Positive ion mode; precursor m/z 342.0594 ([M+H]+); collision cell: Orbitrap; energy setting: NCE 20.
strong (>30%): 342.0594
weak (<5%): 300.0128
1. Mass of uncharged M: 341.0528
2. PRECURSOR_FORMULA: C17H17BrN3+
3. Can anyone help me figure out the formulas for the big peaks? 300.0128 C14H11BrN3+
4. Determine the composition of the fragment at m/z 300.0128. C14H11BrN3+
5. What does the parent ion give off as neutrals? C3H6 (propene) to 300.0128
6. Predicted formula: C17H16BrN3
7. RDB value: 11
8. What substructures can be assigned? benzene ring; pyrimidine; aryl bromide
9. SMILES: CC(C)Nc1nc(-c2ccc(Br)cc2)nc2ccccc12
10. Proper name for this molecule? 2-(4-bromophenyl)-N-isopropyl-4-quinazolinamine
